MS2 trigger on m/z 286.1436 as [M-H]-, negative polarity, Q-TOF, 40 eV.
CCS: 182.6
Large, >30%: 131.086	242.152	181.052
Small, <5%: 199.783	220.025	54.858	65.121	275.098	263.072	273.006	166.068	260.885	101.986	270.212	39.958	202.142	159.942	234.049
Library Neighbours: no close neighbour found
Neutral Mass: 287.1521
Formula: C17H21NO3
Fragments: 242.152 C16H20NO-, 131.086 C10H11-
Smiles: O=C(O)C1CCCN(C(=O)C2(Cc3ccccc3)CC2)C1
